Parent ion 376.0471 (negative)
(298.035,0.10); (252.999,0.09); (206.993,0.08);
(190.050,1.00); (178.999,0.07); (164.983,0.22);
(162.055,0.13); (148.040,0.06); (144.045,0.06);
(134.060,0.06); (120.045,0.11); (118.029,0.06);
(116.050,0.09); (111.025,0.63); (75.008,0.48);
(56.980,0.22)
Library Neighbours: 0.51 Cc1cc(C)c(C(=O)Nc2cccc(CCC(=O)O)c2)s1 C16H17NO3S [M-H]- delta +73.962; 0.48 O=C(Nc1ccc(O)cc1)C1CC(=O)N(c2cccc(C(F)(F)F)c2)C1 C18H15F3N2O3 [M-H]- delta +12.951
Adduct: [M-H]-
Formula: C18H16FNO3S2
Fragments: 190.050 C10H8NO3-; 164.983 C8H5S2-; 162.055 C9H8NO2-
Smiles: O=C(COc1ccccc1F)NCC(O)c1ccc(-c2cccs2)s1
Instrument: Orbitrap ID-X
Collision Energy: merged NCE 15/20/60
